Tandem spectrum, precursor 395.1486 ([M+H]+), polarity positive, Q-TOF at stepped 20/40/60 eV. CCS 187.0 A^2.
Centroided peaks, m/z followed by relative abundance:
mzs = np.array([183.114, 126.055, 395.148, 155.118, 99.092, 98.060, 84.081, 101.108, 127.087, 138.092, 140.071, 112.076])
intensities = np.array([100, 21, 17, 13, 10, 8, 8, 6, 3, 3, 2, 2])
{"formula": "C18H23ClN4O4", "groups": "amide; methoxy; secondary amine; benzene ring; piperazine; aryl chloride", "smiles": "COc1cc(-c2noc(CCC(=O)N3CCNC(C)C3)n2)cc(Cl)c1OC"}
